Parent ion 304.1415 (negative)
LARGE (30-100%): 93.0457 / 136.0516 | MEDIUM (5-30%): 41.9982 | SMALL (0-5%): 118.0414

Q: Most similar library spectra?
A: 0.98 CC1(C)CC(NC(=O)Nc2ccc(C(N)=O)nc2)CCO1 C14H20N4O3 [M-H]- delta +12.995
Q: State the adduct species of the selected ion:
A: [M-H]-
Q: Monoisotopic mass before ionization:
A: 305.1488
Q: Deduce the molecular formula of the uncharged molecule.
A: C14H19N5O3
Q: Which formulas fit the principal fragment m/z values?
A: 136.0516 C6H6N3O-, 118.0414 C6H4N3-, 93.0457 C5H5N2-, 41.9982 CNO-
Q: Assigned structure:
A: CCC(=O)N1CCC(NC(=O)Nc2ccc(C(N)=O)nc2)C1
Q: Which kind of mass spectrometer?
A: Orbitrap ID-X
Q: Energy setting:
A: NCE 60
